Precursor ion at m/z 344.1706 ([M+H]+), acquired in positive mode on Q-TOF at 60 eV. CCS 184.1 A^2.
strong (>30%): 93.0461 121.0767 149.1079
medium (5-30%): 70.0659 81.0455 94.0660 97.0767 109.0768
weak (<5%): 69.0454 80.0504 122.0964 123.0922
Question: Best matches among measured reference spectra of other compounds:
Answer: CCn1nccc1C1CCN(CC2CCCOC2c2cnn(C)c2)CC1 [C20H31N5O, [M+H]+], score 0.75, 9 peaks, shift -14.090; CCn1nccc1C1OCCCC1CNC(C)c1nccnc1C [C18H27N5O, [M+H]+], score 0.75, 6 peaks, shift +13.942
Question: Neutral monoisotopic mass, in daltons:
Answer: 343.1620
Question: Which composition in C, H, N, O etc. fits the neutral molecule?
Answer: C15H20F3N5O
Question: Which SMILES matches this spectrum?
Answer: CCn1cc(C2CCN(Cc3nc(CC(F)(F)F)no3)CC2)cn1
Question: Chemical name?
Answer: 4-(1-ethyl-1H-pyrazol-4-yl)-1-{[3-(2,2,2-trifluoroethyl)-1,2,4-oxadiazol-5-yl]methyl}piperidine
